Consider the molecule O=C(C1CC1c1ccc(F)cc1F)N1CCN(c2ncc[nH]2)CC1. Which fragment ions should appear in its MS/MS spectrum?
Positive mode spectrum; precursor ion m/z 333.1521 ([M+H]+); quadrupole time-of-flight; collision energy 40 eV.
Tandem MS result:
#Product m/z	int
70.065	3
84.056	5
110.071	14
127.036	9
133.045	18
151.036	4
151.098	3
153.052	69
153.114	100
161.040	7
163.036	49
181.047	64
191.043	9
